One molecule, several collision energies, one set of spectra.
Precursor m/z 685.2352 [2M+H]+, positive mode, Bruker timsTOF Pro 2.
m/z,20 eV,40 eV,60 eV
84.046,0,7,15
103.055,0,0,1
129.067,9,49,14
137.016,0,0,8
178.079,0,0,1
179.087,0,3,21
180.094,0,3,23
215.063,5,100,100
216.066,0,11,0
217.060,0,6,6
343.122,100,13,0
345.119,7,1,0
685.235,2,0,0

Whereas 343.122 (C19H20ClN2O2+) is the most intense fragment under gentle conditions, 215.063 (C14H12Cl+) prevails under harsh ones.
Fragments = 343.122 C19H20ClN2O2+, 215.063 C14H12Cl+, 180.094 C14H12+, 179.087 C14H11+, 129.067 C5H9N2O2+, 84.046 C4H6NO+
Formula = C19H19ClN2O2
Smiles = O=C1CCC(C(=O)NC(Cc2ccccc2Cl)c2ccccc2)N1
Name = (2R)-N-[2-(2-chlorophenyl)-1-phenylethyl]-5-oxopyrrolidine-2-carboxamide
